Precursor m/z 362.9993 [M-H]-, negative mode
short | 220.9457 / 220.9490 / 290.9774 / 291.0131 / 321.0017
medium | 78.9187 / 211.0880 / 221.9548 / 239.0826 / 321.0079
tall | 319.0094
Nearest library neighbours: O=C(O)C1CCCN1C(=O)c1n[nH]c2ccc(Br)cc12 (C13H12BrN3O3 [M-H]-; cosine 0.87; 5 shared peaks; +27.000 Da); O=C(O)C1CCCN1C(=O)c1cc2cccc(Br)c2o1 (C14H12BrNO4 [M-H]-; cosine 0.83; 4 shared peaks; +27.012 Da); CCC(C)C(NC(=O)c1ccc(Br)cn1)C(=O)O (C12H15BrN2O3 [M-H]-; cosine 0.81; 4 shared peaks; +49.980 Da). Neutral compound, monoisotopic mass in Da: 364.0059. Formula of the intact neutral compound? C15H13BrN2O4. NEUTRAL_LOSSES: CO2 (carbon dioxide) to 319.0094. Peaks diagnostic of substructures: 78.9187 = bromide. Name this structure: (2R)-1-(6-bromo-4-oxo-1,4-dihydroquinoline-2-carbonyl)pyrrolidine-2-carboxylic acid. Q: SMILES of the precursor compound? O=C(O)C1CCCN1C(=O)c1cc(=O)c2cc(Br)ccc2[nH]1. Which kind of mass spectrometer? Bruker timsTOF Pro 2. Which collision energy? 40 eV. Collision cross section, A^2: 171.7.
